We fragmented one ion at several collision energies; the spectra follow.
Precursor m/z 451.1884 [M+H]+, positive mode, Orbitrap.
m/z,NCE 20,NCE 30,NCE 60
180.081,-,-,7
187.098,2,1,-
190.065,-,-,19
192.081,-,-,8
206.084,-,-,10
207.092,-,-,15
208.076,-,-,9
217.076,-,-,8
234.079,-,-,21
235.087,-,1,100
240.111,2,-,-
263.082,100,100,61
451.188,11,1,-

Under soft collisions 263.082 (C16H11N2O2+) leads; under hard collisions 235.087 (C15H11N2O+) leads.
Fragments: 263.082 C16H11N2O2+; 235.087 C15H11N2O+; 207.092 C14H11N2+; 206.084 C14H10N2+
Formula: C26H22N6O2
Smiles: N#Cc1cccnc1N1CCN(C(=O)c2cccc(Cc3n[nH]c(=O)c4ccccc34)c2)CC1
